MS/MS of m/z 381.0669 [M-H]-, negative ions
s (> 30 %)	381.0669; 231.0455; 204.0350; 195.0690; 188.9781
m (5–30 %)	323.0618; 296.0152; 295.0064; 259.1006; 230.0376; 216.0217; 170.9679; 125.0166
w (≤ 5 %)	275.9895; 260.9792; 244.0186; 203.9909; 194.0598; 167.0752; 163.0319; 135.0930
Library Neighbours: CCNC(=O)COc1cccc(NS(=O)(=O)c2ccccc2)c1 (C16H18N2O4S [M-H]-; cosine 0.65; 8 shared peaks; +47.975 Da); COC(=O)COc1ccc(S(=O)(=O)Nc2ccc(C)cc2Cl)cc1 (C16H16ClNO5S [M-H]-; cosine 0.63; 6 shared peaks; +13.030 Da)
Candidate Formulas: C11H19F4N2O4PS (+0.7 ppm), C19H20Cl2O4 (+0.8 ppm), C17H19ClN2O4S (-3.2 ppm), C16H11FN8OS (-4.9 ppm), C11H17ClFN6O4P (+5.3 ppm); 187 CHNOPSFCl formulas within 10 ppm
Formula: C17H19ClN2O4S
Smiles: CCNC(=O)COc1cccc(NS(=O)(=O)c2ccc(Cl)cc2C)c1
Name: 2-[3-(4-chloro-2-methylbenzenesulfonamido)phenoxy]-N-ethylacetamide
Instrument: Bruker timsTOF Pro 2
Collision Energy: 40 eV
Ccs: 184.6
